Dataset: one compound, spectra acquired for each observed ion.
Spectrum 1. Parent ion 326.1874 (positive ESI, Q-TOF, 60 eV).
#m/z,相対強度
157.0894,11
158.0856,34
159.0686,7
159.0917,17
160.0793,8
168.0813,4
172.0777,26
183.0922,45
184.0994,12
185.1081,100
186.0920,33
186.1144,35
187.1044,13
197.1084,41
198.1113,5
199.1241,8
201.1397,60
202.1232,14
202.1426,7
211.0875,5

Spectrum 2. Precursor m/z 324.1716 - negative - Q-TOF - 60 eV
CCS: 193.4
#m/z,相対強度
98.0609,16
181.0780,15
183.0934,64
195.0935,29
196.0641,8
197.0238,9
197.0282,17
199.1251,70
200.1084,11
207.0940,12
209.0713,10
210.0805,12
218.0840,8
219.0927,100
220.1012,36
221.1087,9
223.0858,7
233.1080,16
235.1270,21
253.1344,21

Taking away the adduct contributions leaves 325.1801 from 326.1874 as [M+H]+, 325.1789 from 324.1716 as [M-H]-.
FORMULA	C19H23N3O2
FRAGMENTS	from the [M+H]+ precursor, 201.1397 C13H17N2+, 197.1084 C13H13N2+, 185.1081 C12H13N2+, 183.0922 C12H11N2+, 158.0856 C10H10N2+
SMILES	CC(=O)N1CC(C(=O)Nc2c(C(C)C)c(C)nc3ccccc23)C1
